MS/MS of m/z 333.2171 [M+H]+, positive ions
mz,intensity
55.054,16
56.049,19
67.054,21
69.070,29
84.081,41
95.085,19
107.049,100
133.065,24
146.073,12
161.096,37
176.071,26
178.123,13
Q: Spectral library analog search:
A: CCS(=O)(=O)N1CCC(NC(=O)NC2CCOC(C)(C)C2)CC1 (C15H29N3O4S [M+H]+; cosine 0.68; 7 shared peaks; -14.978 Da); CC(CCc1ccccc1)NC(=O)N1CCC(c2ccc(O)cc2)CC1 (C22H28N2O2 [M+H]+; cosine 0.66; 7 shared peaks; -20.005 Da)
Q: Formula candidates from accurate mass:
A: C17H30F2N2S (+0.1 ppm), C19H28N2O3 (-0.5 ppm), C12H28N8OS (-2.6 ppm), C14H28F4N2O2 (+3.4 ppm), C19H31ClF2 (+4.8 ppm); 10 CHNOPSFCl formulas within 5 ppm
Q: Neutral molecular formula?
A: C19H28N2O3
Q: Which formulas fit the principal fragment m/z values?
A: 176.071 C10H10NO2+, 161.096 C11H13O+, 107.049 C7H7O+, 84.081 C5H10N+, 69.070 C5H9+
Q: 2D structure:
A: c1cc(C2CCN(C(=O)NC3CCOC(C)(C)C3)CC2)ccc1O
Q: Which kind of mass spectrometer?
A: Orbitrap ID-X
Q: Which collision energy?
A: NCE 60%
